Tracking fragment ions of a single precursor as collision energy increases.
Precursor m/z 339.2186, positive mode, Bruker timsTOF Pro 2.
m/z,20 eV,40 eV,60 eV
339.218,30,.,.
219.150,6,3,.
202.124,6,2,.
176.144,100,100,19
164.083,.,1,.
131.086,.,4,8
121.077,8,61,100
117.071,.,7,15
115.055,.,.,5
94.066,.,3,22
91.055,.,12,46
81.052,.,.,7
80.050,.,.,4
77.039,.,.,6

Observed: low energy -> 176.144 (C12H18N+) base peak; high energy -> 121.077 (C7H9N2+) base peak.
{"adduct": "[M+H]+", "fragments": "176.144 C12H18N+, 121.077 C7H9N2+, 117.071 C9H9+, 94.066 C6H8N+, 91.055 C7H7+", "formula": "C20H26N4O", "smiles": "O=C(NC1CCc2cn[nH]c2C1)N1CCC(Cc2ccccc2)CC1", "name": "4-benzyl-N-(4,5,6,7-tetrahydro-1H-indazol-6-yl)piperidine-1-carboxamide"}
